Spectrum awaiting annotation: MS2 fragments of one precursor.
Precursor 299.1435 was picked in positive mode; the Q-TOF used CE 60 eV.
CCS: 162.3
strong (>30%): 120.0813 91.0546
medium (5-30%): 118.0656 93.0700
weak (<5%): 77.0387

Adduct [M+H]+ -> M = 299.1435 - 1.0073 = 298.1362 Da
Elemental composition C14H22N2O3S (+3.7 ppm, RDBE 5), picked from 33 formulas within 10 ppm.
Formulas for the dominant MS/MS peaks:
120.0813 C8H10N+, loss of C6H13NO3S
118.0656 C8H8N+, loss of C6H15NO3S
93.0700 C7H9+, loss of C7H14N2O3S
91.0546 C7H7+, loss of C7H16N2O3S
Output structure CCN(CC)C(=O)CN(c1ccccc1C)S(C)(=O)=O, formula C14H22N2O3S.
